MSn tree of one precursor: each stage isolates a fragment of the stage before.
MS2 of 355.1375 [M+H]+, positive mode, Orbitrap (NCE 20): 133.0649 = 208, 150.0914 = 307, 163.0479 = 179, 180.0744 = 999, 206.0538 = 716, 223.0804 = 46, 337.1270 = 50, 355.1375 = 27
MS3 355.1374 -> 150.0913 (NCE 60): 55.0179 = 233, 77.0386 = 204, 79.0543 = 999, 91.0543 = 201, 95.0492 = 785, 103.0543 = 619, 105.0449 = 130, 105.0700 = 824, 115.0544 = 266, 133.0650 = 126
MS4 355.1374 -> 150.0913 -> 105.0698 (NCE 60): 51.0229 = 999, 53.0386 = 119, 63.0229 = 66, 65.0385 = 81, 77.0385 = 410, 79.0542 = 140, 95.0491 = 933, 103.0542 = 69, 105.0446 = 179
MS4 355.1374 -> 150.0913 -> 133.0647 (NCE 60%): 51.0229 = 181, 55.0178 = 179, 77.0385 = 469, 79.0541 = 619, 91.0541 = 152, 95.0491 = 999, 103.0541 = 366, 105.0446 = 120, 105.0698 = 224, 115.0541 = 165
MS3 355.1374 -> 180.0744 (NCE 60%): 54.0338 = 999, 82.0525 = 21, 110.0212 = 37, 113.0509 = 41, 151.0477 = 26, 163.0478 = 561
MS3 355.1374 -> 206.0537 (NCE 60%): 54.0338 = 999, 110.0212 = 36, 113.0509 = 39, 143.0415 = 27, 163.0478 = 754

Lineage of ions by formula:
C16H18F3N4O2+ -(C7H6F3N3O)-> C9H12NO+ -(CH3NO)-> C8H9+
C16H18F3N4O2+ -(C7H6F3N3O)-> C9H12NO+ -(H3N)-> C9H9O+
C16H18F3N4O2+ -(C10H9NO2)-> C6H9F3N3+
C16H18F3N4O2+ -(C9H11NO)-> C7H7F3N3O+
Q: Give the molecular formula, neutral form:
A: C16H17F3N4O2
Q: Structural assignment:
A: O=C(NCc1nccn1CC(F)(F)F)NC1c2ccccc2CC1O
